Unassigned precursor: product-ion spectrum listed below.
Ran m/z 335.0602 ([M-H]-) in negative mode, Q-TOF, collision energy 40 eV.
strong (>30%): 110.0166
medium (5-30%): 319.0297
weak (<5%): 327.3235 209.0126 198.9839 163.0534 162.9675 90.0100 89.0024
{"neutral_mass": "336.0677", "fragments": "319.0297 C15H9ClFN2O3-, 209.0126 C9H6ClN2O2-", "formula": "C16H14ClFN2O3", "smiles": "c1c(NC(=O)c2ccc(F)c(OC)c2)ccc(Cl)c1C(=O)NC"}
